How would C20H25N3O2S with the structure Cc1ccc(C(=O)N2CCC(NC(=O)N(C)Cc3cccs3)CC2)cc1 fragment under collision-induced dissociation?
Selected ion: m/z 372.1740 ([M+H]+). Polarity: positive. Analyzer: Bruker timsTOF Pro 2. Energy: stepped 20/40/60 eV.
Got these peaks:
372.1752[2.7] = C20H26N3O2S+;
245.1291[10.9] = C14H17N2O2+;
200.1074[2.8] = C13H14NO+;
128.0536[3.3] = C6H10NS+;
119.0497[33.7] = C8H7O+;
97.0114[100.0] = C5H5S+;
91.0549[17.3] = C7H7+
